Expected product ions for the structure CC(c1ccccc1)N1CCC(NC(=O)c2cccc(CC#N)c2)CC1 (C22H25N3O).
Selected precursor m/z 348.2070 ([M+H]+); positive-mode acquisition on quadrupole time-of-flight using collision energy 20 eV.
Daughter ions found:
dominant [30-100%]	105.0703, 244.1452, 348.2078
intermediate [5-30%]	84.0807
CCS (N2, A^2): 190.1
